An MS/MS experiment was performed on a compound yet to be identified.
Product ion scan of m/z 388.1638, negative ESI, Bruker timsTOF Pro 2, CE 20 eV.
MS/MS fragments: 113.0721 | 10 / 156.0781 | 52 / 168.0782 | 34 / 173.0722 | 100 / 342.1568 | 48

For [M+HCOO]- the neutral molecule weighs 388.1638 - 44.9982 = 343.1656.
Accurate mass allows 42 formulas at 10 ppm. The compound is C17H21N5O3 (+3.4 ppm, 10 rings plus double bonds).
Product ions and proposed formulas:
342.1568 C17H20N5O3-, loss of formic acid from the adduct (CH2O2)
173.0722 C10H9N2O-, loss of C8H13N3O4
168.0782 C7H10N3O2-, loss of C11H12N2O3
156.0781 C6H10N3O2-, loss of C12H12N2O3
113.0721 C5H9N2O-, loss of C13H13N3O4
Spectrum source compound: CC(CNC(=O)N1CCNC(=O)CC1)c1nc(-c2ccccc2)no1, C17H21N5O3.
